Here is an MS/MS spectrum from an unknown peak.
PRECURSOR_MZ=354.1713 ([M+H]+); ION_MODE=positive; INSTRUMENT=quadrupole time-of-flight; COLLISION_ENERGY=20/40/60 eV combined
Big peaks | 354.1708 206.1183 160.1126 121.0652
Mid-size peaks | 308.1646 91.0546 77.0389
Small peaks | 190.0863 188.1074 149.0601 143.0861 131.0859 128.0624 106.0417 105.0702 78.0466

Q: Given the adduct [M+H]+, what is the neutral mass? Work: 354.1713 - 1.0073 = 353.1640 Da.
Formula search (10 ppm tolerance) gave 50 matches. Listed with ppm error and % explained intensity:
C21H23NO4 +3.7 ppm, 100%
C16H24ClN5O2 +6.1 ppm, 100%
C16H21F2N5O2 -6.5 ppm, 100%
C15H24N5O3P +6.6 ppm, 100%
C14H20FN7O3 +8.1 ppm, 100%
Coverage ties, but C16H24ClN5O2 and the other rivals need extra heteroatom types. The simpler C21H23NO4 is right (+3.7 ppm; RDBE 11).
Major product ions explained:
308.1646 C20H22NO2+, loss of formic acid (or H2O + CO) (CH2O2)
206.1183 C12H16NO2+, loss of C9H8O2
188.1074 C12H14NO+, loss of C9H10O3
160.1126 C11H14N+, loss of C10H10O4
143.0861 C11H11+, loss of C10H13NO4
131.0859 C10H11+, loss of C11H13NO4
121.0652 C8H9O+, loss of C13H15NO3
91.0546 C7H7+, loss of C14H17NO4; benzyl/tropylium
77.0389 C6H5+, loss of C15H19NO4; phenyl
Pieces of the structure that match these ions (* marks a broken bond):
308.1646 *C1(c2ccccc2)CCN(C(=O)Cc2cccc(OC)c2)CC1
206.1183 *N1CCC(C(=O)O)(c2ccccc2)CC1
160.1126 *N1CCC(*)(c2ccccc2)CC1
121.0652 *Cc1cccc(OC)c1
Matched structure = 1-[2-(3-methoxyphenyl)acetyl]-4-phenylpiperidine-4-carboxylic acid, C21H23NO4, COc1cccc(CC(=O)N2CCC(C(=O)O)(c3ccccc3)CC2)c1
